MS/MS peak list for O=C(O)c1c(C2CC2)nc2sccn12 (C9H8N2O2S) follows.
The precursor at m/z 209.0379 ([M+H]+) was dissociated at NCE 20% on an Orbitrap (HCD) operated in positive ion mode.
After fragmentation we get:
"209.0379","100"
"163.0324","10"
"191.0273","8"
"181.0067","4"
